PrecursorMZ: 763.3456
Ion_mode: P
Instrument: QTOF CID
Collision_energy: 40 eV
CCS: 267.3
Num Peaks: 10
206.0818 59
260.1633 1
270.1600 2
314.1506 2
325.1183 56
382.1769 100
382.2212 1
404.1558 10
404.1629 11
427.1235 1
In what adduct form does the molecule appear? [2M+H]+
What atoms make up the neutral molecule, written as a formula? C21H23N3O4
Ion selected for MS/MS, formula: C42H47N6O8+
Detected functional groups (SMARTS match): amide; benzene ring; piperidine; furan
What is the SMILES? O=C(NC1CC1)c1cccc(NC(=O)C2CCCN(C(=O)c3ccco3)C2)c1
Compound: N-[3-(cyclopropylcarbamoyl)phenyl]-1-(furan-2-carbonyl)piperidine-3-carboxamide
